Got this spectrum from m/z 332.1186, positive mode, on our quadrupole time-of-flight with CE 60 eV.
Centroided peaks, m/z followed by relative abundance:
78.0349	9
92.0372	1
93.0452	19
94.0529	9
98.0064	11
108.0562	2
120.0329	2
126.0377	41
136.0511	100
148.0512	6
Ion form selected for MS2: [M+H]+
What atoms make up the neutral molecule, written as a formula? C15H17N5O2S
Assign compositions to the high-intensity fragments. 136.0511 C6H6N3O+, 126.0377 C6H8NS+, 98.0064 C4H4NS+
Degrees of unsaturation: 10
Structure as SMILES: O=C(CCn1nc2ccccn2c1=O)NCCCc1nccs1
Identity: 3-{3-oxo-2H,3H-[1,2,4]triazolo[4,3-a]pyridin-2-yl}-N-[3-(1,3-thiazol-2-yl)propyl]propanamide
